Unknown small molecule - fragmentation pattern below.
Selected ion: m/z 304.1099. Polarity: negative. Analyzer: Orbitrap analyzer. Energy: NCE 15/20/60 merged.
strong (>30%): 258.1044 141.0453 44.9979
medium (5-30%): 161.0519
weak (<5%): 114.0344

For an [M+HCOO]- ion, the uncharged species has mass 304.1099 - 44.9982 = 259.1117 Da.
Q: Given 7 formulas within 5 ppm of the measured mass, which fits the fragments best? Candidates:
C6H18FN5O3S +1.0 ppm, 100%
C14H14FN3O -1.5 ppm, 100%
C17H13N3 +2.9 ppm, 90%
C7H11F2N9 +4.4 ppm, 63%
Candidate C14H14FN3O preferred (-1.5 ppm, RDBE 9); candidates such as C6H18FN5O3S achieve the same coverage only with more heteroatom kinds.
What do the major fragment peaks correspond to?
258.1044 C14H13FN3O-, loss of formic acid from the adduct (CH2O2)
161.0519 C9H6FN2-, loss of C6H9NO3
141.0453 C9H5N2-, loss of C6H10FNO3
Fragment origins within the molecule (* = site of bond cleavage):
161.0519 *c1cc(-c2ccn[nH]2)ccc1F
141.0453 *c1ccc(-c2ccn[nH]2)cc1*
Pretty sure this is O=C(NCC1CC1)c1cc(-c2ccn[nH]2)ccc1F - formula checks out as C14H14FN3O.
